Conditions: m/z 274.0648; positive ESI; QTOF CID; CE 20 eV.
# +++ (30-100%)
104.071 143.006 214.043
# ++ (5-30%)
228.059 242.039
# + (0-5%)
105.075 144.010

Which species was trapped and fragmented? [M+H]+. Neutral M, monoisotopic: 273.0568. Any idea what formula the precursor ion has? C12H14ClFNO3+. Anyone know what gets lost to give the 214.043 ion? C2H4O2. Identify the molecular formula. C12H13ClFNO3. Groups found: ester; amide; methoxy; benzene ring; aryl fluoride; aryl chloride. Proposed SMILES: COC(=O)C(C)NC(=O)Cc1ccc(F)cc1Cl. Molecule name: methyl (2S)-2-[2-(2-chloro-4-fluorophenyl)acetamido]propanoate.
